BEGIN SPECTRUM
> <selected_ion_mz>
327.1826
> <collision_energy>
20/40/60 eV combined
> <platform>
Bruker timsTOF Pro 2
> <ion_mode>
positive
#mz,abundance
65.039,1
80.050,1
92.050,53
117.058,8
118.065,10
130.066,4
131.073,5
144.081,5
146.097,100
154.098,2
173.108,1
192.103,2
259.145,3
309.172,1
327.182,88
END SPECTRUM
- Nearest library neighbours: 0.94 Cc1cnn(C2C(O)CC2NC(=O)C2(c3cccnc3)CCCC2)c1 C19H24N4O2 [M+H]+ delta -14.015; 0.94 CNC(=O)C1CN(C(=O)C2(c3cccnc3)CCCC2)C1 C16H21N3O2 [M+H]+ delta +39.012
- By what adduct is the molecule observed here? [M+H]+
- Predicted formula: C18H22N4O2
- Best-matching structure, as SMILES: O=C(NC1CC(O)C1n1cccn1)C1(c2cccnc2)CCCC1
